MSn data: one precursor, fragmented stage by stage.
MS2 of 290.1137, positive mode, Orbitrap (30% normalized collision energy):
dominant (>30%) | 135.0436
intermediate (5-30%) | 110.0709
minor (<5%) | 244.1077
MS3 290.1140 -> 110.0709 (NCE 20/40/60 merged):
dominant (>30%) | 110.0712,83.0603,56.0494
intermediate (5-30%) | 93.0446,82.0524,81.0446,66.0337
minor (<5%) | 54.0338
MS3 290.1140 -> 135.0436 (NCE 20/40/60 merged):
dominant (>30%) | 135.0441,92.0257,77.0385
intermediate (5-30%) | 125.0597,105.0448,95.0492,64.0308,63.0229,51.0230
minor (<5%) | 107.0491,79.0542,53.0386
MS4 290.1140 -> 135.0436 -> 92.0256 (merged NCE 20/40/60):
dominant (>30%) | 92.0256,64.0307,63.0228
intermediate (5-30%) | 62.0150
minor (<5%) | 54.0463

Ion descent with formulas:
C14H16N3O4+ -(C9H8O4)-> C5H8N3+
C14H16N3O4+ -(C6H9N3O2)-> C8H7O2+ -(C2H3O)-> C6H4O+
Question: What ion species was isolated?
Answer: [M+H]+
Question: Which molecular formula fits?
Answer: C14H15N3O4
Question: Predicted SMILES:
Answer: COc1ccc(C(=O)NC(Cc2cnc[nH]2)C(=O)O)cc1
Question: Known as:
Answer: 3-(1H-imidazol-4-yl)-2-[(4-methoxyphenyl)formamido]propanoic acid
